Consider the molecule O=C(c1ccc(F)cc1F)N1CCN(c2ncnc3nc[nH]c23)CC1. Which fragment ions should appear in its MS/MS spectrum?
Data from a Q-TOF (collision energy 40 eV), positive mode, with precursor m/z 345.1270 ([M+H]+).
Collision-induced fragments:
113.020 3
125.072 2
141.015 100 C7H3F2O+
162.078 11 C7H8N5+
184.057 7 C9H8F2NO+
188.093 3 C9H10N5+
210.073 35 C11H10F2NO+
345.128 8 C16H15F2N6O+
CCS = 183.6
